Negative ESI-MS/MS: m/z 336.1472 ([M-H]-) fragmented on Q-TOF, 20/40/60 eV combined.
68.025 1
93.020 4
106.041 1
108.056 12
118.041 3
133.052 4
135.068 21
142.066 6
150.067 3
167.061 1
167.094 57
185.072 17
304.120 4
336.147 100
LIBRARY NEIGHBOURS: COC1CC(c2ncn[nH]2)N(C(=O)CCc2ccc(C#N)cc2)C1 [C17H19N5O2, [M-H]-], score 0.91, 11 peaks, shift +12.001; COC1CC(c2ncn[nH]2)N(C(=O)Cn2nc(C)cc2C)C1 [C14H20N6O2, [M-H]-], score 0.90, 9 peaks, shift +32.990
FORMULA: C18H19N5O2
FRAGMENTS: 185.072 C11H9N2O-; 167.094 C7H11N4O-; 135.068 C6H7N4-
SMILES: COC1CC(c2ncn[nH]2)N(C(=O)c2ccc(-c3ccccc3)[nH]2)C1
